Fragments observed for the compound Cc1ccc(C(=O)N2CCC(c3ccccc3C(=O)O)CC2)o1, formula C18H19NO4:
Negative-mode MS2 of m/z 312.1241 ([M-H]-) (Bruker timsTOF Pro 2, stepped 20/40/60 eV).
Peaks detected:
#m/z (Th),RelativeIntensity,Annotation
80.0275,3,C5H4O-
81.0351,22,C5H5O-
150.0555,4,C8H8NO2-
186.0921,14,C12H12NO-
268.1350,100,C17H18NO2-
312.1250,58,C18H18NO4-
